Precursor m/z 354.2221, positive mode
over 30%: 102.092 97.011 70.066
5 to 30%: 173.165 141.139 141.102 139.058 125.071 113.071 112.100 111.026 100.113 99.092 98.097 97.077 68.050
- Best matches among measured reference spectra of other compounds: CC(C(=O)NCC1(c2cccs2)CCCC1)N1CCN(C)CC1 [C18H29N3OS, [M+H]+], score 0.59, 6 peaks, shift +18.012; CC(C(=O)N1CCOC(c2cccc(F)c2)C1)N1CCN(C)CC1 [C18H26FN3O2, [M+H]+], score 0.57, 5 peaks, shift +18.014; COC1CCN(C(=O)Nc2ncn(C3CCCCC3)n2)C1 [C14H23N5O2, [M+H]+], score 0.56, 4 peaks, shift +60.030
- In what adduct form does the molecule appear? [M+H]+
- Best-fit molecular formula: C18H31N3O2S
- Annotation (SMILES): c1ccsc1C(C)(C)CNC(=O)N1CCN(CCOC)C(CC)C1
- Give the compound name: 3-ethyl-4-(2-methoxyethyl)-N-[2-methyl-2-(thiophen-2-yl)propyl]piperazine-1-carboxamide
- Instrument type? Bruker timsTOF Pro 2
- CE: 60 eV
- Collision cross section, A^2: 184.5
